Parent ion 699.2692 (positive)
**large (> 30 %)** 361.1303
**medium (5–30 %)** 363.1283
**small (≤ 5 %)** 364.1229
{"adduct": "[2M+Na]+", "neutral_mass": "338.1397", "formula": "C17H23ClN2O3", "instrument": "Bruker timsTOF Pro 2", "collision_energy": "40 eV", "ccs": "255.4"}
